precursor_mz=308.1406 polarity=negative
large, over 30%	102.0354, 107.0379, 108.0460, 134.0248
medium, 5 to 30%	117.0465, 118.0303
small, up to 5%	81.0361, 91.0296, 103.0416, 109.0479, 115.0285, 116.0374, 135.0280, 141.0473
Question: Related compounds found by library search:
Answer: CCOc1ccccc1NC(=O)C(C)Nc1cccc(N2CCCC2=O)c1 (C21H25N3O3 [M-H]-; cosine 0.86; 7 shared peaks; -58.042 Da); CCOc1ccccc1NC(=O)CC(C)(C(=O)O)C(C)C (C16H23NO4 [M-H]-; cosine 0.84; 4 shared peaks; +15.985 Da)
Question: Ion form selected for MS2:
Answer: [M-H]-
Question: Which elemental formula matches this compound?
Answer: C18H19N3O2
Question: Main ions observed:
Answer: 134.0248 C7H4NO2-, 108.0460 C6H6NO-, 107.0379 C6H5NO-
Question: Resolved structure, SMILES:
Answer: CCCOc1ccccc1NC(=O)CNc1ccc(C#N)cc1
Question: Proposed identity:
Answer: 2-[(4-cyanophenyl)amino]-N-(2-propoxyphenyl)acetamide
Question: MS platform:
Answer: Bruker timsTOF Pro 2
Question: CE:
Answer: 60 eV
Question: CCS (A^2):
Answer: 178.7
